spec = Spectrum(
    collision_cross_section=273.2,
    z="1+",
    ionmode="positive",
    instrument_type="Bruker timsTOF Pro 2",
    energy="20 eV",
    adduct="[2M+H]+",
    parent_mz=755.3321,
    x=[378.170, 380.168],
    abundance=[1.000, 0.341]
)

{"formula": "C18H24ClN5O2"}
